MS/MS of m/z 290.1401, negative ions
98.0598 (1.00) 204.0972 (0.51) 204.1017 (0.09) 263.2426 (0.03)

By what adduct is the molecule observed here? [M-H]-. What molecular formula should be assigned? C16H21NO4. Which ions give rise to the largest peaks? 204.1017 C12H14NO2-; 98.0598 C5H8NO-. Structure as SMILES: CC1CC1C(=O)NCc1ccc(OCCCC(=O)O)cc1. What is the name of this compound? 4-(4-{[(2-methylcyclopropyl)formamido]methyl}phenoxy)butanoic acid. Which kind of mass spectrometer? Bruker timsTOF Pro 2. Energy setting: 20 eV. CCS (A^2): 193.4.
